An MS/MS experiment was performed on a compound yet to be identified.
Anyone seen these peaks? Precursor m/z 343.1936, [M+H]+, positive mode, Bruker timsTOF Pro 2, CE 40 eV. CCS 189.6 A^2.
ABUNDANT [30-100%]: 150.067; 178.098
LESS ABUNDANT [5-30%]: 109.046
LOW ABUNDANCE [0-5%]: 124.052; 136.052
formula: C19H23FN4O
smiles: Cn1nc(C2CCC2)cc1NC(=O)N(Cc1ccc(F)cc1)C1CC1
